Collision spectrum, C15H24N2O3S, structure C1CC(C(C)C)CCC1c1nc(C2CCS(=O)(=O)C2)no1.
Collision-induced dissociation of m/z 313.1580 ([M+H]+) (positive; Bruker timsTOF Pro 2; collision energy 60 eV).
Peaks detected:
247.1842	31	C15H23N2O+
221.1650	53
119.0172	211	C4H7O2S+
107.0865	39	C8H11+
98.0069	45
97.0766	106	C5H9N2+
97.0397	37	C4H5N2O+
95.0607	108	C5H7N2+
93.0702	67
91.0554	125
83.0863	999	C6H11+
81.0707	187	C6H9+
80.0502	34
79.0549	112	C6H7+
77.0389	79
69.0708	233	C5H9+
CCS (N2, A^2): 178.1
